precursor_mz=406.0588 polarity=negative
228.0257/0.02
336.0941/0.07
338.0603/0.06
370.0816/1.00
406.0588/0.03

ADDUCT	[M+Cl]-
CANDIDATE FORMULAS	C14H15F6N3S (+0.8 ppm), C14H10FN9O3 (+0.9 ppm), C21H19ClFNS (-4.5 ppm), C10H19Cl2N7O4 (+5.0 ppm); 68 CHNOPSFCl formulas within 5 ppm
FORMULA	C14H15F6N3S
GROUPS	secondary amine; aniline nitrogen; benzene ring; pyrrolidine; trifluoromethyl
SMILES	c1c(NC(=S)NCC2CCCN2)cc(C(F)(F)F)cc1C(F)(F)F
INSTRUMENT	Orbitrap ID-X
COLLISION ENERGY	15% (normalized)
